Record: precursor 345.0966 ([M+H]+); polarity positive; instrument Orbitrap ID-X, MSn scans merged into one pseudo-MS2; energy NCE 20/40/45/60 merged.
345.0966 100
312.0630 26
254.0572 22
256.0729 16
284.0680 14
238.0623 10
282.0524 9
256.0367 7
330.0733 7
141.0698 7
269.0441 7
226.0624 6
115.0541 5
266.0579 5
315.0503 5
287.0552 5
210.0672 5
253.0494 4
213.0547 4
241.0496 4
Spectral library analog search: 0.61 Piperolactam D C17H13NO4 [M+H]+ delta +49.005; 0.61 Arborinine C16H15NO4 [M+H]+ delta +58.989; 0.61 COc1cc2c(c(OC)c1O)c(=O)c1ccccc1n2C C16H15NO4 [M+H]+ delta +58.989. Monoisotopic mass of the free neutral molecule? 344.0896. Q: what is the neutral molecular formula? C18H16O7. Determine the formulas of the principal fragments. 330.0733 C17H14O7+, 312.0630 C17H12O6+, 284.0680 C16H12O5+, 282.0524 C16H10O5+, 269.0441 C15H9O5+, 256.0729 C15H12O4+, 254.0572 C15H10O4+, 238.0623 C15H10O3+. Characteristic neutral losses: CH3 (a methyl radical) to 330.0733. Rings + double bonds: 11. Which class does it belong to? Benzenoids > Anthracenes. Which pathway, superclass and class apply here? Polyketides; Polycyclic aromatic polyketides. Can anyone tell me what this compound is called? Obtusin. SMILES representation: COc1cc2c(c(O)c1OC)C(=O)c1c(cc(C)c(O)c1OC)C2=O. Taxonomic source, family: Fabaceae.
